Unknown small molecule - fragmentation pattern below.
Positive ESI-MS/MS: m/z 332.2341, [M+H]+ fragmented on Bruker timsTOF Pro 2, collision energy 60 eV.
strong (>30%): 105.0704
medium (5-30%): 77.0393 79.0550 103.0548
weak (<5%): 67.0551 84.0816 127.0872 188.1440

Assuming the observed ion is [M+H]+, M is 332.2341 - 1.0073 = 331.2268 Da.
Mass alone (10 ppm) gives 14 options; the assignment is C19H29N3O2, error +2.6 ppm, RDBE 7.
Assign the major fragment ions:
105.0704 C8H9+, loss of C11H21N3O2
103.0548 C8H7+, loss of C11H23N3O2
84.0816 C5H10N+, loss of C14H20N2O2
79.0550 C6H7+, loss of C13H23N3O2
77.0393 C6H5+, loss of C13H25N3O2; phenyl
Pieces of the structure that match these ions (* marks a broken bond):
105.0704 *CCc1ccccc1
103.0548 *CCc1ccccc1
79.0550 *c1ccccc1
77.0393 *c1ccccc1
We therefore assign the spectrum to N(CC1(O)CCC1)C(=O)NCC1CCCN1CCc1ccccc1, a compound of formula C19H29N3O2.
